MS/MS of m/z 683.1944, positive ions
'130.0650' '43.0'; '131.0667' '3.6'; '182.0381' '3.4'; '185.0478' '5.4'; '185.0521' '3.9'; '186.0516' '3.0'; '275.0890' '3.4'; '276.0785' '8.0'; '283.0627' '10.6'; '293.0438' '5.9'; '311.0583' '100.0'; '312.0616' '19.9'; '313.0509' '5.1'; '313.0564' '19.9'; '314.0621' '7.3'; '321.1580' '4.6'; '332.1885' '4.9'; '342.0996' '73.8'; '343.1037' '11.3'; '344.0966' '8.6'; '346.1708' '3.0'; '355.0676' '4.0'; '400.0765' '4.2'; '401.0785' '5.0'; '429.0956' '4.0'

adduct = [2M+H]+
neutral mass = 341.0931
formula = C18H16ClN3O2
fragments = 342.0996 C18H17ClN3O2+; 311.0583 C17H12ClN2O2+; 130.0650 C9H8N+
diagnostic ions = 130.0650 = indolylmethyl (quinolinium)
name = 4-chloro-3-[2-(1H-indol-3-yl)acetamido]-N-methylbenzamide
smiles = c12ccccc1c(CC(=O)Nc1cc(C(=O)NC)ccc1Cl)c[nH]2
instrument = Bruker timsTOF Pro 2
collision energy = 40 eV
ccs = 241.8
